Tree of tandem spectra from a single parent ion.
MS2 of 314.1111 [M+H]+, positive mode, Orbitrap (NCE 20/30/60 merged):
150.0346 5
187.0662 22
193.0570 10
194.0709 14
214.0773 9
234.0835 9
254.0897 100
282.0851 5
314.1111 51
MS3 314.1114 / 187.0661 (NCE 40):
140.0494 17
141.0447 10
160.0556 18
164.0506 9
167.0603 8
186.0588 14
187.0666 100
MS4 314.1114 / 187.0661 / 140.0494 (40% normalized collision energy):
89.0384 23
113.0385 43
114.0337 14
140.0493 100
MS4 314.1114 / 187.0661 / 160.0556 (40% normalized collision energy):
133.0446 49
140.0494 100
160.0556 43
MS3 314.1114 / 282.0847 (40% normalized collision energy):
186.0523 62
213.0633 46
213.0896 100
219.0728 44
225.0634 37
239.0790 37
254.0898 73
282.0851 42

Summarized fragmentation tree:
C14H15F3N3O2+, minus CH4O gives C13H11F3N3O+
Q: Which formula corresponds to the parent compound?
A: C14H14F3N3O2
Q: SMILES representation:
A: COC(C(=O)Nc1cnn(C)c1)c1ccccc1C(F)(F)F
